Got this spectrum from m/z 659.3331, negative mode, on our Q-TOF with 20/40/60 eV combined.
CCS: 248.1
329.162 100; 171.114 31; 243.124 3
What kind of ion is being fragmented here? [2M-H]-. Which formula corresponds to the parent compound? C17H22N4O3. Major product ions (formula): 329.162 C17H21N4O3-; 171.114 C8H15N2O2-. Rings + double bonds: 9. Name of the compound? 3-[4-(2-{pyrazolo[1,5-a]pyridin-3-yl}acetyl)piperazin-1-yl]butanoic acid. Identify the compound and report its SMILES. O=C(O)CC(C)N1CCN(C(=O)Cc2cnn3ccccc23)CC1.
